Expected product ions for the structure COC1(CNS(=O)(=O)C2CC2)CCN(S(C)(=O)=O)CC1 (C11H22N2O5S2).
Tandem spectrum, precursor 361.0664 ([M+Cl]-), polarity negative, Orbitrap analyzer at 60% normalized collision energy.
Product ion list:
BEGIN PEAKS
peak(78.985, 81)
peak(93.996, 100)
peak(105.001, 70)
peak(120.012, 71)
peak(247.111, 84)
END PEAKS
